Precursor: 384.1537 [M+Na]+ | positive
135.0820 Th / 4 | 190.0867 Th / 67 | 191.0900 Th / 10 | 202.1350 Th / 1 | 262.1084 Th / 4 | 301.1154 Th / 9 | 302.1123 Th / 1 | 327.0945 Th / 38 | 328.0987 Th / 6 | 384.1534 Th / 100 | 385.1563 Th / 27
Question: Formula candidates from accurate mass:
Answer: C13H26F3N3O3S (-0.6 ppm), C18H23N3O5 (+2.0 ppm), C15H27ClF3NO3 (+3.7 ppm), C12H24N7O4P (+4.8 ppm), C12H28ClN3O7 (+8.0 ppm); 66 CHNOPSFCl formulas within 10 ppm
Question: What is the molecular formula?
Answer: C18H23N3O5
Question: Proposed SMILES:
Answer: CC(OC(=O)c1ccc(N2CCOCC2)cc1)C(=O)NC(=O)NC1CC1
Question: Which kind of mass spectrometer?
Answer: Bruker timsTOF Pro 2
Question: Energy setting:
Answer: 20 eV
Question: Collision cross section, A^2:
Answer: 201.4
